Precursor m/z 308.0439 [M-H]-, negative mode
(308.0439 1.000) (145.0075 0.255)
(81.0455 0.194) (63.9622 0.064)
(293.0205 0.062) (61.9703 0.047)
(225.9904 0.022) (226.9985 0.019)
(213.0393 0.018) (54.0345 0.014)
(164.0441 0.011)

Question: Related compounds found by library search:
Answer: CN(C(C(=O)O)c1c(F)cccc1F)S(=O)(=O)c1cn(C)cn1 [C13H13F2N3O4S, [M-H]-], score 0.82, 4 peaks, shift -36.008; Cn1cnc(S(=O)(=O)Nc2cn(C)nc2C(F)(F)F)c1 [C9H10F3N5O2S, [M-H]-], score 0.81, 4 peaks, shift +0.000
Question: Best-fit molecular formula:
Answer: C9H10F3N5O2S
Question: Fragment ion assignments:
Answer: 145.0075 C4H5N2O2S-; 81.0455 C4H5N2-; 63.9622 O2S-
Question: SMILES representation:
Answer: Cn1cc(S(=O)(=O)Nc2cn(C)nc2C(F)(F)F)cn1
Question: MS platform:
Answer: Orbitrap ID-X
Question: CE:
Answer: stepped or merged NCE 20/45/60
